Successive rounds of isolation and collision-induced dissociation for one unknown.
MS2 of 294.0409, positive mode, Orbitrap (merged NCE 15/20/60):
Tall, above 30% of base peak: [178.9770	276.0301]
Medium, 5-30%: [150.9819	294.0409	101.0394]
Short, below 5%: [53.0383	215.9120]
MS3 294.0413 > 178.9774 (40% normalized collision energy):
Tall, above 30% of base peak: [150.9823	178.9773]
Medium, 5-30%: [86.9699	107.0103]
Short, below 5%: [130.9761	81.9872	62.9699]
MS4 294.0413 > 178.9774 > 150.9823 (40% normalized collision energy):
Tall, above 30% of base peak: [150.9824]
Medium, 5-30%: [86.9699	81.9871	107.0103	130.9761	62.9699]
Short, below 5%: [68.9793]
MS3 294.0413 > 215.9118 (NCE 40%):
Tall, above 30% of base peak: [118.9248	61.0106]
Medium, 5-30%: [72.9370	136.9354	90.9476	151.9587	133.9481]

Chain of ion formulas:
C11H11F3NO3S+ -(C5H9NO2)-> C6H2F3OS+ -(CO)-> C5H2F3S+
{"adduct": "[M+H]+", "formula": "C11H10F3NO3S", "smiles": "O=C(NCC1(C(=O)O)CC1)c1cscc1C(F)(F)F"}
